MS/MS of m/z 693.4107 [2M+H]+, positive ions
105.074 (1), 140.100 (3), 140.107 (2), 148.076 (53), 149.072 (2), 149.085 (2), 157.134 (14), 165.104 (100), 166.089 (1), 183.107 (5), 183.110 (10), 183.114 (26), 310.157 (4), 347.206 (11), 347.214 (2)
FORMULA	C18H26N4O3
FRAGMENTS	347.206 C18H27N4O3+; 183.114 C9H15N2O2+; 165.104 C9H13N2O+; 157.134 C8H17N2O+; 148.076 C9H10NO+
GROUPS	amide, urea, benzene ring
SMILES	CNC(=O)C1CCC(NC(=O)NCc2ccc(CC(N)=O)cc2)CC1
INSTRUMENT	Bruker timsTOF Pro 2
COLLISION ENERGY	40 eV
CCS	250.6
